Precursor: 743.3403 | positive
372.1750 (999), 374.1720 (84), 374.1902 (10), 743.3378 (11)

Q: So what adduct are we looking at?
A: [2M+H]+
Q: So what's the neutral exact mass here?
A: 371.1667
Q: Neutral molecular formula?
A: C20H25N3O2S
Q: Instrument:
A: Bruker timsTOF Pro 2
Q: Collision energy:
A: 20 eV
Q: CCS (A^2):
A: 288.0
